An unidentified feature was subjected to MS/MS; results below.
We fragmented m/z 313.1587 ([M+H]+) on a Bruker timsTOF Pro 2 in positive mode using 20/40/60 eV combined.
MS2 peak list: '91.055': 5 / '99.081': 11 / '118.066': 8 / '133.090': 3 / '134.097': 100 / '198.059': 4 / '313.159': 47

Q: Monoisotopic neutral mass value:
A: 312.1508
Q: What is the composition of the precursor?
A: C15H25N2O3S+
Q: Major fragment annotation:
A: 198.059 C9H12NO2S+; 134.097 C9H12N+; 99.081 C6H11O+; 91.055 C7H7+
Q: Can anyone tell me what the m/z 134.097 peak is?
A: C9H12N+
Q: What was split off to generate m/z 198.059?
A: C6H13NO
Q: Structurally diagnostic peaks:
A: 91.055 = benzyl/tropylium
Q: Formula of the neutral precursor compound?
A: C15H24N2O3S
Q: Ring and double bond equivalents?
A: 5
Q: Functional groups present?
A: secondary amine; sulfonamide; benzene ring
Q: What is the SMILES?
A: c1cc(CNC(C)C2CCCO2)ccc1S(=O)(=O)N(C)C
